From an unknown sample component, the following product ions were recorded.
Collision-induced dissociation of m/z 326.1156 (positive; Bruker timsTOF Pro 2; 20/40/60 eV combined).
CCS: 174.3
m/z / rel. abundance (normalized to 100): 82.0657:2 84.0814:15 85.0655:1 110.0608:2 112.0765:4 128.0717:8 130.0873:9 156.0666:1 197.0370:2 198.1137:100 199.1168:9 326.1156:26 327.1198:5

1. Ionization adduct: [M+H]+
2. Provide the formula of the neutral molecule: C16H20ClNO4
3. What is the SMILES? CC1(C(=O)O)CCN(C(=O)CCCOc2ccccc2Cl)C1
